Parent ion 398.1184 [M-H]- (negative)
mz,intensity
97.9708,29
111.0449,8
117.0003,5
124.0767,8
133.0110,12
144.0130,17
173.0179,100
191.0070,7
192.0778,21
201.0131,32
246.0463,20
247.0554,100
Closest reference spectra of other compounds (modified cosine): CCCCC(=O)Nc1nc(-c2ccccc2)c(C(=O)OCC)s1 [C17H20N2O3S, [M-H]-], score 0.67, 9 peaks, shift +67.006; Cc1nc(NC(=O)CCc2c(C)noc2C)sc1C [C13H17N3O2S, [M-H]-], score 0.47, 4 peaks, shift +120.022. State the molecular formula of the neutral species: C20H21N3O4S. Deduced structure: CCOC(=O)c1sc(NC(=O)c2c(C)noc2C(C)C)nc1-c1ccccc1. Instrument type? Bruker timsTOF Pro 2. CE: 40 eV. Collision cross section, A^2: 204.5.
